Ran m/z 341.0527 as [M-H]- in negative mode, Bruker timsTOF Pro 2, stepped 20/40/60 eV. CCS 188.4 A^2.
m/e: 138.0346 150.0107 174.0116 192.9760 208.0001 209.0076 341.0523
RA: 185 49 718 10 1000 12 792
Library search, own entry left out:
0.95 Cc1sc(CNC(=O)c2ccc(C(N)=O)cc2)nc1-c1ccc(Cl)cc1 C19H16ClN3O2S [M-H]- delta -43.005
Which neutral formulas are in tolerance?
C18H15ClN2OS (+1.8 ppm), C12H16F2O7S (+4.4 ppm), C7H17ClF2N4O5S (+6.9 ppm); 118 CHNOPSFCl formulas within 10 ppm
Which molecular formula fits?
C18H15ClN2OS
2D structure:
s1c(CNC(=O)c2ccccc2)nc(-c2ccc(Cl)cc2)c1C
